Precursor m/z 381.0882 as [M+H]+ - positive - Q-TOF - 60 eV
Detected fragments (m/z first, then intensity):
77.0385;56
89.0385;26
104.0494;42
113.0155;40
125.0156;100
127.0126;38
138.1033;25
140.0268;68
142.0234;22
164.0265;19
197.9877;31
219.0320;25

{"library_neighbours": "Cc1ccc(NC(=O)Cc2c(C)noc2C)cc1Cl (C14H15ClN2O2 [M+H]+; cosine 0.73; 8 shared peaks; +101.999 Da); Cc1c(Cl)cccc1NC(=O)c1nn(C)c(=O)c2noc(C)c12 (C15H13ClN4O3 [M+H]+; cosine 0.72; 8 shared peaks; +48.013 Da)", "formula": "C17H18Cl2N4O2", "smiles": "N1(CC)CCN(c2cnn(-c3ccc(C)c(Cl)c3)c(=O)c2Cl)CC1=O"}
